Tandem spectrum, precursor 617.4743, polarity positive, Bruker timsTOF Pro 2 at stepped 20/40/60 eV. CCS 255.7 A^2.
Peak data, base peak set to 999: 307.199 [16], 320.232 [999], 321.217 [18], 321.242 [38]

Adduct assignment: [2M+Na]+. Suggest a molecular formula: C16H31N3O2.
